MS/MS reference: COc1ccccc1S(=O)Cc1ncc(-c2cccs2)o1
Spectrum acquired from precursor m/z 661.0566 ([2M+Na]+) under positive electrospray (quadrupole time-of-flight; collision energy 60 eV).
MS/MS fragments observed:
109.011 <7>(C6H5S+) 164.017 <20> 178.007 <100>(C7H7NaO2S+)
Ion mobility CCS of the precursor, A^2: 249.5
